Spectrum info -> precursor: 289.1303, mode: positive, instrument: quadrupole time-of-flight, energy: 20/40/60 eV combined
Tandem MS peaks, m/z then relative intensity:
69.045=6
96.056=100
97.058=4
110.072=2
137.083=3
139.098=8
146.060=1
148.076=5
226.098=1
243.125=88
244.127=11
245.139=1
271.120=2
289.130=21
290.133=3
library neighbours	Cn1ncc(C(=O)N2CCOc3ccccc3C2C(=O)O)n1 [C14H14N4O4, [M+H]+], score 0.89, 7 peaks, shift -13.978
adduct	[M+H]+
candidate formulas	C14H16N4O3 (+2.7 ppm), C11H20ClF3N2O (+4.9 ppm), C10H20F3N2O2P (+5.5 ppm), C9H22FN2O5P (-7.0 ppm); 29 CHNOPSFCl formulas within 10 ppm
formula	C14H16N4O3
fragments	243.125 C13H15N4O+, 148.076 C9H10NO+, 139.098 C6H11N4+, 137.083 C6H9N4+, 96.056 C4H6N3+
neutral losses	CH2O2 (formic acid (or H2O + CO)) to 243.125
smiles	Cn1ncc(CN2CCOc3ccccc3C2C(=O)O)n1
name	4-[(2-methyl-2H-1,2,3-triazol-4-yl)methyl]-2,3,4,5-tetrahydro-1,4-benzoxazepine-5-carboxylic acid
